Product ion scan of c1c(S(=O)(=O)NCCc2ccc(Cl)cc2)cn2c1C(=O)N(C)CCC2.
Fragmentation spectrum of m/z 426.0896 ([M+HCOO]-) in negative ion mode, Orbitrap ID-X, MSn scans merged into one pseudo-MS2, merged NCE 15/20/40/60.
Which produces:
30-100%: 125.0163 [C7H6Cl-]; 242.0604 [C9H12N3O3S-]; 380.0835 [C17H19ClN3O3S-] | 5-30%: 44.9977; 77.9654 [NO2S-]; 163.0876 [C9H11N2O-] | 0-5%: 227.0496 [C9H11N2O3S-]
